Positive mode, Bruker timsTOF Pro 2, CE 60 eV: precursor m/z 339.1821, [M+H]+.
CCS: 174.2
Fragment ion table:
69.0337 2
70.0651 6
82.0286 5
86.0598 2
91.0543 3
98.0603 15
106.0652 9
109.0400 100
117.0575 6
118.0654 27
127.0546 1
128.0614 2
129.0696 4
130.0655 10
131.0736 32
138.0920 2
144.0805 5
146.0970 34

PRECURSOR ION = C19H23N4O2+
FRAGMENTS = 146.0970 C10H12N+; 131.0736 C9H9N+; 130.0655 C9H8N+; 118.0654 C8H8N+; 117.0575 C8H7N+; 109.0400 C5H5N2O+; 106.0652 C7H8N+; 98.0603 C5H8NO+
DIAGNOSTIC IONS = 70.0651 = pyrrolinium (proline/pyrrolidine immonium)
FORMULA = C19H22N4O2
SMILES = Cc1[nH]ncc1C(=O)N1CC(CCN2CCCC2=O)c2ccccc21
